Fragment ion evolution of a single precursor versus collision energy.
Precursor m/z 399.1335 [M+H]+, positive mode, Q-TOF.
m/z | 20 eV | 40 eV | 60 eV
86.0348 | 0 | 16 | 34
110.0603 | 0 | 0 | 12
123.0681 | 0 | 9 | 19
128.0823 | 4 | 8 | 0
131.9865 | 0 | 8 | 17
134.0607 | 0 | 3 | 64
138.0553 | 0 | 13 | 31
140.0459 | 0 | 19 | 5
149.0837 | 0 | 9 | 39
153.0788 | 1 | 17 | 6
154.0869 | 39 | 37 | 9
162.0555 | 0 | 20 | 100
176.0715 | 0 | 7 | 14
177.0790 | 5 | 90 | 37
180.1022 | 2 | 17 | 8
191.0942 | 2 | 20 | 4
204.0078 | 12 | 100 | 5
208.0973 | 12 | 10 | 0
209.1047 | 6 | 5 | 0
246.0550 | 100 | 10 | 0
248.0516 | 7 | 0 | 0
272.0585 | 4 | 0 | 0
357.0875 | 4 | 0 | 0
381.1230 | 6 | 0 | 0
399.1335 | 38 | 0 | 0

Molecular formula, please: C16H22N4O6S. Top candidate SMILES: CCCn1c(O)nnc1S(=O)(=O)C(C)C(=O)Nc1ccc(OC)c(OC)c1.
